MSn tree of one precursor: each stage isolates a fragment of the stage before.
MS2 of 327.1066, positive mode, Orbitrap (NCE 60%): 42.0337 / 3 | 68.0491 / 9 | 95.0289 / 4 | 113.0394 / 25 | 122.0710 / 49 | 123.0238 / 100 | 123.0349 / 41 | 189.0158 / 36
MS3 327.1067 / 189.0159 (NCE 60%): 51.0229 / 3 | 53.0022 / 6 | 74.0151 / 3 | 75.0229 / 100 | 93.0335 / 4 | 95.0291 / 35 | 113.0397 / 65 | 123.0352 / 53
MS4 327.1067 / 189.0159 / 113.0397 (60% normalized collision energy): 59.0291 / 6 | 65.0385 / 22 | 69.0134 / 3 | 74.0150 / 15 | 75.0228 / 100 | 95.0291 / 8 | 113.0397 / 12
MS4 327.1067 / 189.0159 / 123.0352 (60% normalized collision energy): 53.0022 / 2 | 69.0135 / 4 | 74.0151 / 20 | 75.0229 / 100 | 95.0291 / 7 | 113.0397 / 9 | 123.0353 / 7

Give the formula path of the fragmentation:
C14H14F3N4O2+, minus C6H10N4 gives C8H4F3O2+
Which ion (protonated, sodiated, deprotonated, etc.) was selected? [M+H]+
Formula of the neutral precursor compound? C14H13F3N4O2
What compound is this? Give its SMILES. O=C(NC1CCCn2ncnc21)c1ccccc1OC(F)(F)F
